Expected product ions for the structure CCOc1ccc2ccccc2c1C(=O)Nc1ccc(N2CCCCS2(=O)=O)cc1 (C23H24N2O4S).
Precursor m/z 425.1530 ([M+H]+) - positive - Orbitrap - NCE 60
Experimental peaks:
strong (>30%): 171.0441
medium (5-30%): 115.0541 143.0490 181.0648 199.0753
weak (<5%): 171.0798
